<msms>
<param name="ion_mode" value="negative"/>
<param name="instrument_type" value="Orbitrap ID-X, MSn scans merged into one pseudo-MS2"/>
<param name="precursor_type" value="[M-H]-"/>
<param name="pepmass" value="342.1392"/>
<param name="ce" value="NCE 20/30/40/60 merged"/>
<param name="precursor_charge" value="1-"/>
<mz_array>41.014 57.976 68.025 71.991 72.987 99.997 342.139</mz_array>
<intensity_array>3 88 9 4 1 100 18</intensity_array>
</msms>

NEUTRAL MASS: 343.1467
FORMULA: C17H21N5OS
SMILES: CCN1CCN(C(c2ccccc2)c2sc3ncnn3c2O)CC1
